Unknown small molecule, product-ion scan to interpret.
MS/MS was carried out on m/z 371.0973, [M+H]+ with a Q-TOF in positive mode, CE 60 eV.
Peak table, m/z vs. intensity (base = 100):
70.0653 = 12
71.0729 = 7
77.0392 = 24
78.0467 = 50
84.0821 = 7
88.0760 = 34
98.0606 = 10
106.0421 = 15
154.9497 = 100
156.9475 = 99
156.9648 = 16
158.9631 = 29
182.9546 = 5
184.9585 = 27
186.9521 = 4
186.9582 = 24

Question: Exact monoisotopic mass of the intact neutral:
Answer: 370.0892
Question: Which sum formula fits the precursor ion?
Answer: C16H24BrN2O3+
Question: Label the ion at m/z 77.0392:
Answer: C6H5+
Question: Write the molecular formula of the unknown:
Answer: C16H23BrN2O3
Question: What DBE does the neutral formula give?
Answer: 6
Question: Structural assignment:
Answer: CC(C)(CNC(=O)COc1ccc(Br)cc1)N1CCOCC1
